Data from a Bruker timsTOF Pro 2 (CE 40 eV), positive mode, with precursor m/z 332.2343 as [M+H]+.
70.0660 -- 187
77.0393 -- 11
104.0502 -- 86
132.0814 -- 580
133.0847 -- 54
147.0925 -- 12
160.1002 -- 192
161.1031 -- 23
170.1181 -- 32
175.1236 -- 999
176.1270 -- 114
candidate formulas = C19H29N3O2 (+3.2 ppm), C14H29F4N3O (+7.1 ppm), C14H27F2N7 (-7.8 ppm), C12H26FN9O (+7.8 ppm), C16H30F5N (-8.5 ppm); 13 CHNOPSFCl formulas within 10 ppm
formula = C19H29N3O2
precursor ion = C19H30N3O2+
smiles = O=C(CCc1ccncc1)NC1CCN(C2CCCCC2O)CC1
name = N-[1-(2-hydroxycyclohexyl)piperidin-4-yl]-3-(pyridin-4-yl)propanamide
